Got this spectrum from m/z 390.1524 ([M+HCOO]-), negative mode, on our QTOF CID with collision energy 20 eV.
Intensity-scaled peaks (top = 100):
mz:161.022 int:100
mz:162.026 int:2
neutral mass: 345.1552
candidate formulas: C14H23N3O7 (+1.7 ppm), C17H22F3NO3 (-2.8 ppm), C13H26F3N3S2 (+6.3 ppm); 53 CHNOPSFCl formulas within 10 ppm
formula: C17H22F3NO3
fragments: 161.022 C7H4F3O-
rdbe: 6
smiles: CCC(CNC(=O)C1CCOCC1)Oc1ccccc1C(F)(F)F
